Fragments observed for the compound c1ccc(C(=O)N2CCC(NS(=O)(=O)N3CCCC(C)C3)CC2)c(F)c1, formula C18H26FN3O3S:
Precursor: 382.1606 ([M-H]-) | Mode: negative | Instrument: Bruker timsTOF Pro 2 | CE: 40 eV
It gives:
> 30 % at m/z 138.0358 382.1615.
5–30 % at m/z 63.9633 115.0094 161.0385 166.0667 177.0700 203.0856 266.0526.
≤ 5 % at m/z 95.0311 164.0507 284.0615 284.0663 285.0697.
